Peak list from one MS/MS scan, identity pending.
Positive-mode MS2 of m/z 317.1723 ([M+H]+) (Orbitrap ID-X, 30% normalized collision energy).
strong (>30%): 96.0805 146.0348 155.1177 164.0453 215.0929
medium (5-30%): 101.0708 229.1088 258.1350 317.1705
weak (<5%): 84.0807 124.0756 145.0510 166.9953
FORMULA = C15H20N6O2
SMILES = CNC(=O)CN1CCC(NC(=O)c2cnn3cccnc23)CC1
